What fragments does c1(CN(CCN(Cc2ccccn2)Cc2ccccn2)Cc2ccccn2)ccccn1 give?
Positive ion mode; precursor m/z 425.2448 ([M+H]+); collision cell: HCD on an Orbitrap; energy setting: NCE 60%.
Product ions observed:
106.0646 : 2 <C7H8N+>
110.0596 : 3
119.0599 : 19 <C7H7N2+>
133.0755 : 57 <C8H9N2+>
134.0832 : 100 <C8H10N2+>
